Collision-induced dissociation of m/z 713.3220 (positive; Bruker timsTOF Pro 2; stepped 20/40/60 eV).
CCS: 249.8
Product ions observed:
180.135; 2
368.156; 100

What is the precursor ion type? [2M+Na]+. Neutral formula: C16H22F3N3O2. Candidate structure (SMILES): C1CCN(C(=O)Nc2ccc(C(F)(F)F)nc2)C1(CO)CC(C)C.
